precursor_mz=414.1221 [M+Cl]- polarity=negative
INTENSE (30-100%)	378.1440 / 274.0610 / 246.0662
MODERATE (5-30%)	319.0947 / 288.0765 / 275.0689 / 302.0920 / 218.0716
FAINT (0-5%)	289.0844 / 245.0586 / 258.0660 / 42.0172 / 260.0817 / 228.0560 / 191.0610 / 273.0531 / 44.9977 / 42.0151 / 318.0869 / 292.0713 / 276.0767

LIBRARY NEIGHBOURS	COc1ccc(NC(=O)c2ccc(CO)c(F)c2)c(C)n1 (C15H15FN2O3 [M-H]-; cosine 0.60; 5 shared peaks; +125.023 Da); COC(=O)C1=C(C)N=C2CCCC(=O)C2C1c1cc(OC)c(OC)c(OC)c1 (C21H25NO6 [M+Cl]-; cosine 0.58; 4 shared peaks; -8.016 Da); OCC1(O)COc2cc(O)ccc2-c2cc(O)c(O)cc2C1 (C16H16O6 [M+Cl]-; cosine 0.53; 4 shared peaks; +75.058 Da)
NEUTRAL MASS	379.1532
FORMULA	C21H21N3O4
FRAGMENTS	246.0662 C15H8N3O-
SMILES	C#Cc1cccc(Nc2ncnc3cc(OCCOC)c(OCCO)cc23)c1
INSTRUMENT	Orbitrap ID-X, MSn scans merged into one pseudo-MS2
COLLISION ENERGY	stepped or merged NCE 15/20/40/60
